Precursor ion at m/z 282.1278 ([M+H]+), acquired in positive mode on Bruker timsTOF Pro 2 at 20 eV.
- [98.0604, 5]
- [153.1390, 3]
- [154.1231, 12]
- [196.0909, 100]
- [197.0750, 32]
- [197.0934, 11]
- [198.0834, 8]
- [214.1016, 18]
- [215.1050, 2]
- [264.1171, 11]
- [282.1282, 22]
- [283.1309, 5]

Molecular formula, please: C13H19N3O2S. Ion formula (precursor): C13H20N3O2S+. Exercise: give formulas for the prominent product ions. 264.1171 C13H18N3OS+; 214.1016 C9H16N3OS+; 197.0750 C9H13N2OS+; 196.0909 C9H14N3S+; 154.1231 C9H16NO+. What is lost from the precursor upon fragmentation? H2O (water) to 264.1171. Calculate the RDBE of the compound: 6. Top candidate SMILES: CC(C)C(CNC(=O)C1CC1)NC(=O)c1cscn1.
